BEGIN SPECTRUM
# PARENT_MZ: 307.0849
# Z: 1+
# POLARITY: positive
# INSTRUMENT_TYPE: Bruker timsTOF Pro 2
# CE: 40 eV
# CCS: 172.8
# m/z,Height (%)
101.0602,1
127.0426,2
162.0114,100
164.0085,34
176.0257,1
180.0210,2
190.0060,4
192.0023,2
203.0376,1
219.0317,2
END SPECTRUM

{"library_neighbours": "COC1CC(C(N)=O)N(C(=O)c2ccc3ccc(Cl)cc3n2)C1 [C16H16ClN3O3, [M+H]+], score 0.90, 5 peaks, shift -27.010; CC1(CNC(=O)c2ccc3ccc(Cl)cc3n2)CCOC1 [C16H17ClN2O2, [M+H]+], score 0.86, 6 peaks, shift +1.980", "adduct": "[M+H]+", "candidate_formulas": "C8H15ClN8OS (-0.6 ppm), C15H15ClN2O3 (+1.6 ppm), C11H19ClF3O2P (+4.2 ppm), C16H18O2S2 (+9.2 ppm); 67 CHNOPSFCl formulas within 10 ppm", "formula": "C15H15ClN2O3", "fragments": "190.0060 C10H5ClNO+, 162.0114 C9H5ClN+", "smiles": "O=C(NCC1COCCO1)c1ccc2ccc(Cl)cc2n1"}
